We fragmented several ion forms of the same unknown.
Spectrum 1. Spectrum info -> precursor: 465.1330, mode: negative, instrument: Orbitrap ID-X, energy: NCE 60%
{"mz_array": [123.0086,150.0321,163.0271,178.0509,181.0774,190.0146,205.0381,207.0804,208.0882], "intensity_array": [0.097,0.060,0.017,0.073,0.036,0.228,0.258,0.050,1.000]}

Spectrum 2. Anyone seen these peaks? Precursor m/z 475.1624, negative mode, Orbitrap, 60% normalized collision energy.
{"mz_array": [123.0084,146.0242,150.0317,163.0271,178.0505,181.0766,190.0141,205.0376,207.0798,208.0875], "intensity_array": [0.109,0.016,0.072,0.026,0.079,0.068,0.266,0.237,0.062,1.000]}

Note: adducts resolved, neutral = 430.1636 from 465.1330 as [M+Cl]-; 430.1642 from 475.1624 as [M+HCOO]-.
Question: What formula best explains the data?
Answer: C24H22N4O4
Question: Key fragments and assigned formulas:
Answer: from the [M+HCOO]- precursor, 208.0875 C13H10N3-, 207.0798 C13H9N3-, 178.0505 C9H8NO3-
Question: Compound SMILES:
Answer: COc1ccc(C(=O)NCC(=O)Nc2ccc(-n3cnc4ccccc43)cc2)cc1OC
